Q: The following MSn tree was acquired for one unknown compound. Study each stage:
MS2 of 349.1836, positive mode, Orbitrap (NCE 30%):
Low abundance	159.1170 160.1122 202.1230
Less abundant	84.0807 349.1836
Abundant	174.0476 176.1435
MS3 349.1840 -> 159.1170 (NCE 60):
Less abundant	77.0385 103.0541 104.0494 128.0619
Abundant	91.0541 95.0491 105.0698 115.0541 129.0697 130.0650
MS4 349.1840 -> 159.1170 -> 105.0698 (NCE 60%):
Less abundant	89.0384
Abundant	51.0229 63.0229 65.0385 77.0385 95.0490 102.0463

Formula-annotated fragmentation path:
C18H23F2N4O+ -(C6H8F2N4O)-> C12H15+ -(C4H6)-> C8H9+
Question: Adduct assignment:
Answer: [M+H]+
Question: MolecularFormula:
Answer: C18H22F2N4O
Question: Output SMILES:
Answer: Cc1ccccc1C1CCN(C(=O)Nc2ccn(CC(F)F)n2)CC1
